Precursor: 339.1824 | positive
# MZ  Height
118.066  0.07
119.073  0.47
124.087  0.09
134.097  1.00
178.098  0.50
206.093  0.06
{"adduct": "[M+H]+", "neutral_mass": "338.1743", "formula": "C19H22N4O2", "smiles": "CCc1ccccc1N1CC(C(=O)N2CCCc3n[nH]cc32)CC1=O", "instrument": "Bruker timsTOF Pro 2", "collision_energy": "40 eV", "ccs": "184.2"}
